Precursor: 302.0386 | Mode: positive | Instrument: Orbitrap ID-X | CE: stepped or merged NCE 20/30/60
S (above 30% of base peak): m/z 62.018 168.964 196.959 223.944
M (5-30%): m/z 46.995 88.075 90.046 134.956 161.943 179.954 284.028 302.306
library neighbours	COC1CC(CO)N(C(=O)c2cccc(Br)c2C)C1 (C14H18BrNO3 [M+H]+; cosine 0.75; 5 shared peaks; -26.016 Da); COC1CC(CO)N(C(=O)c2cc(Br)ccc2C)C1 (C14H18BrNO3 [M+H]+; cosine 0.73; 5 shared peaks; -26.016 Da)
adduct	[M+H]+
neutral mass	301.0314
formula	C12H16BrNO3
smiles	Cc1ccc(Br)cc1C(=O)N(C)CC(O)CO
